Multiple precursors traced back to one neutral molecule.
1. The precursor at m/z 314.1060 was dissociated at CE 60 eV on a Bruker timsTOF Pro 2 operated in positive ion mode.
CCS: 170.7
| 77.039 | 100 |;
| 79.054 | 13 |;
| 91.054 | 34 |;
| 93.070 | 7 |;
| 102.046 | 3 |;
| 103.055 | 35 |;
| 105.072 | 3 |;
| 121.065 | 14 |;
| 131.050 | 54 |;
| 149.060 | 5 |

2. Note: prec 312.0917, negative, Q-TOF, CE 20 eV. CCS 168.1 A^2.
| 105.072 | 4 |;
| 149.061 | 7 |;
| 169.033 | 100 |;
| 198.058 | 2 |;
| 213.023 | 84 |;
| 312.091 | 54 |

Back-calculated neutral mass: 313.0987 from 314.1060 as [M+H]+, 313.0990 from 312.0917 as [M-H]-.
What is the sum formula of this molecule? C14H19NO5S
For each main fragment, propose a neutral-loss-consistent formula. from the [M+H]+ precursor, 131.050 C9H7O+; 121.065 C8H9O+; 103.055 C8H7+; 91.054 C7H7+; 77.039 C6H5+
Structure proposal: CCC1(O)CN(S(=O)(=O)c2cc(C(=O)O)c(C)cc2C)C1
